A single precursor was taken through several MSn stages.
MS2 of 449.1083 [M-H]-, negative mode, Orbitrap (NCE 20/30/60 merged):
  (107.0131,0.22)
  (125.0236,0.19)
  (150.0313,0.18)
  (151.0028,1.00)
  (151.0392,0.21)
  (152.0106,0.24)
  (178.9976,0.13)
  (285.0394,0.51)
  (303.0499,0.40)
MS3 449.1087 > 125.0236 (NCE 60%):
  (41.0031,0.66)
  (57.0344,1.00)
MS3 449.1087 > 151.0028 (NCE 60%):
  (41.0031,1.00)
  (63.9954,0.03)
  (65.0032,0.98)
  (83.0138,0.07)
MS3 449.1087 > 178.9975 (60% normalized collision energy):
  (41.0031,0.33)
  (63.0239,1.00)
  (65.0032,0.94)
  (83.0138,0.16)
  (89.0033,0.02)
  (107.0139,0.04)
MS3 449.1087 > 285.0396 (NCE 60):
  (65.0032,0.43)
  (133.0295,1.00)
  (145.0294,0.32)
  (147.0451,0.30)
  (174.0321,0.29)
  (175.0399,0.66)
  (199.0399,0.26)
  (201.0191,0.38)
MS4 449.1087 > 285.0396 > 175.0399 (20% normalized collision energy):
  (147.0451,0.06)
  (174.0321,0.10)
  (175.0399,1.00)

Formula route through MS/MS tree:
C21H21O11- -(C15H16O8)-> C6H5O3-
C21H21O11- -(C14H18O7)-> C7H3O4-
C21H21O11- -(C13H18O6)-> C8H3O5-
C21H21O11- -(C6H12O5)-> C15H9O6- -(C5H2O3)-> C10H7O3-
1. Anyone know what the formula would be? C21H22O11
2. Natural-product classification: Shikimates and Phenylpropanoids; Flavonoids; Dihydroflavonols
3. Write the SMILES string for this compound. CC1OC(OC2C(=O)c3c(O)cc(O)cc3OC2c2ccc(O)c(O)c2)C(O)C(O)C1O
